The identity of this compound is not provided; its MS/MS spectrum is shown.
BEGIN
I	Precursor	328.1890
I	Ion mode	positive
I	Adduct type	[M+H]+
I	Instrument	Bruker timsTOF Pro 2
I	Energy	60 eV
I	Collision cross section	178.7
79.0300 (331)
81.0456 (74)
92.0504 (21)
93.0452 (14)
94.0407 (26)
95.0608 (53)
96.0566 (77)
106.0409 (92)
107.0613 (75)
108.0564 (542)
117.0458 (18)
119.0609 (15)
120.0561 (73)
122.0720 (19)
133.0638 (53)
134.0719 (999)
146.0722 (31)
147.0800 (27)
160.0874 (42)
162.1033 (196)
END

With [M+H]+ as the ion type, we get M = 328.1890 - 1.0073 = 327.1817.
Exam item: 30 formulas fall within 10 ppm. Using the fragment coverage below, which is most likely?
C13H22FN7O2 -0.5 ppm, 100%
C14H26N5O2P -2.1 ppm, 100%
C16H21N7O +3.0 ppm, 100%
Fragment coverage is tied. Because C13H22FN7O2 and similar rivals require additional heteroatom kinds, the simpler C16H21N7O is chosen (+3.0 ppm; RDBE 10).
Annotated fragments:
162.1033 C9H12N3+, loss of C7H10N4O
134.0719 C7H8N3+, loss of C9H14N4O
108.0564 C5H6N3+, loss of C11H16N4O
107.0613 C6H7N2+, loss of C10H15N5O
106.0409 C5H4N3+, loss of C11H18N4O
96.0566 C4H6N3+, loss of C12H16N4O
79.0300 C4H3N2+, loss of C12H19N5O
Give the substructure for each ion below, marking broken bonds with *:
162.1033 *C1CCCN(c2ncccn2)C1
96.0566 *N(*)c1ncccn1
79.0300 *c1ncccn1
Compound: CNc1nc(C)cc(C(=O)NC2CCCN(c3ncccn3)C2)n1; Formula: C16H21N7O
